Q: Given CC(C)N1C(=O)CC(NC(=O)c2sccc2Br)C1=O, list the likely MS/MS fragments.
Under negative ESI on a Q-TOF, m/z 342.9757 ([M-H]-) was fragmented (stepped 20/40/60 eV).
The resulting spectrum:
BIG PEAKS (above 30% of base peak)	78.919 [Br-]; 160.906 [C4H2BrS-]; 181.061 [C8H9N2O3-]
MID-SIZE PEAKS (5-30%)	111.056 [C5H7N2O-]; 342.977 [C12H12BrN2O3S-]
Collision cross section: 168.9
